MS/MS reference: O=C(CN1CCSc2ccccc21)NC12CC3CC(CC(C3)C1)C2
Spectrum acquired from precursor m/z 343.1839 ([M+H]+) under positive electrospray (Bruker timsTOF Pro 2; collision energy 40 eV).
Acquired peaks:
79.0546  0.04 = C6H7+
93.0703  0.06 = C7H9+
107.0859  0.06 = C8H11+
135.1174  1.00 = C10H15+
136.0221  0.08 = C7H6NS+
164.0534  0.31 = C9H10NS+
Ion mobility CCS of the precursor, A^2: 189.3
